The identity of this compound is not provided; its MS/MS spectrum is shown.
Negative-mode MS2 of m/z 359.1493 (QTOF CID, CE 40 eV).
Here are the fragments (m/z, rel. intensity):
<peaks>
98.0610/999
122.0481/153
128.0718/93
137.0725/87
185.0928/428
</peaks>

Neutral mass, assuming [M+Cl]-: 359.1493 - 34.9694 = 324.1799 Da.
formula_candidates=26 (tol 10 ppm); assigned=C15H24N4O4; error=+0.4 ppm; rdbe=6
Main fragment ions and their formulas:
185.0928 C8H13N2O3-, loss of C7H11ClN2O
137.0725 C7H9N2O-, loss of C8H15ClN2O3
128.0718 C6H10NO2-, loss of C9H14ClN3O2
98.0610 C5H8NO-, loss of C10H16ClN3O3
Fragment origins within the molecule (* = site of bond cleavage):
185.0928 *C(=O)NCC1(CO)COCC(C)N1
137.0725 *Nc1ccc(OC)nc1C
128.0718 *C1(CO)COCC(C)N1
98.0610 *C1(*)COCC(C)N1
Which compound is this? 1-{[(3S,5R)-3-(hydroxymethyl)-5-methylmorpholin-3-yl]methyl}-3-(6-methoxy-2-methylpyridin-3-yl)urea, C15H24N4O4, SMILES COc1ccc(NC(=O)NCC2(CO)COCC(C)N2)c(C)n1.
